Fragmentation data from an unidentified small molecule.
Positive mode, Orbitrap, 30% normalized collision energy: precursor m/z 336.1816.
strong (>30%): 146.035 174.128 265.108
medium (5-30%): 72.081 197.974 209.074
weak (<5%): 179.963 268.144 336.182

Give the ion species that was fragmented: [M+H]+. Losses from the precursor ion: C4H9N (pyrrolidine) to 265.108. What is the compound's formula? C19H21N5O. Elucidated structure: O=C(NC(CN1CCCC1)c1ccccc1)c1cnn2ccncc12.
